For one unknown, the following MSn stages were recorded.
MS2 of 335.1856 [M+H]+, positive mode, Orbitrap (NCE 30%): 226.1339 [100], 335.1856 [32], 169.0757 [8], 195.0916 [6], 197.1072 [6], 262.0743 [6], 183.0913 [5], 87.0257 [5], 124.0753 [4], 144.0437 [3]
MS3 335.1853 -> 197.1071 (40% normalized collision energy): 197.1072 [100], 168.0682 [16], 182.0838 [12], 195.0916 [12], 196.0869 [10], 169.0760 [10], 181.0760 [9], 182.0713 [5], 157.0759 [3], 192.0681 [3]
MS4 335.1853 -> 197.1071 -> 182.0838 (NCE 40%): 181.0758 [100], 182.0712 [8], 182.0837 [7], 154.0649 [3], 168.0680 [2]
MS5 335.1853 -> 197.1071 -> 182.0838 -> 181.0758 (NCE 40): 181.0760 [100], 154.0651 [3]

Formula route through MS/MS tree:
C20H23N4O+ -(C7H10N2O)-> C13H13N2+ -(CH3)-> C12H10N2+ -(H)-> C12H9N2+
Chemical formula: C20H22N4O
Inferred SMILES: c1cnc2nc(C3CCN(Cc4cc(C5CC5)on4)CC3)ccc2c1
